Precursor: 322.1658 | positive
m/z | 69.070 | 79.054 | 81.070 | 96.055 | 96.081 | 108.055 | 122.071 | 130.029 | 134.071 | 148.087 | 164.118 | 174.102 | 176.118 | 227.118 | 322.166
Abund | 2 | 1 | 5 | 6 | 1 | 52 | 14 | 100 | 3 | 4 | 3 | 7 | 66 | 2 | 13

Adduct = [M+H]+
Candidate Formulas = C14H24FNO6 (-0.8 ppm), C18H19N5O (-1.4 ppm), C17H23NO5 (+2.8 ppm), C12H24ClF4N3 (-3.0 ppm); 12 CHNOPSFCl formulas within 5 ppm
Formula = C18H19N5O
Smiles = N#Cc1ccc(C(=O)NCC2CCN(c3ncccn3)CC2)cc1
Instrument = Orbitrap ID-X
Collision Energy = 45% (normalized)
